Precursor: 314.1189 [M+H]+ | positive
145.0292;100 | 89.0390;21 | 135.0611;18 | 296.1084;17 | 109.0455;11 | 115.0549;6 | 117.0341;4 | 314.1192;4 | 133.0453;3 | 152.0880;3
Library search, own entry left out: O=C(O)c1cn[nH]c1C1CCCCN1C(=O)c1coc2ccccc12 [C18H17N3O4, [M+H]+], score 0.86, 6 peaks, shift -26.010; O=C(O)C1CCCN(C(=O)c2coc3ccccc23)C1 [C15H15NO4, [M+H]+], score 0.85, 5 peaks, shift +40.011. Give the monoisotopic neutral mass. 313.1114. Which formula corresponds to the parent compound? C18H16FNO3. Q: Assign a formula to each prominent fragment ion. 296.1084 C18H15FNO2+; 135.0611 C9H8F+; 89.0390 C7H5+. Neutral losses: H2O (water) to 296.1084. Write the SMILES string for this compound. O=C(NCC(CO)c1ccc(F)cc1)c1coc2ccccc12. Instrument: Bruker timsTOF Pro 2. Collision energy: stepped 20/40/60 eV. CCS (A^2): 171.3.
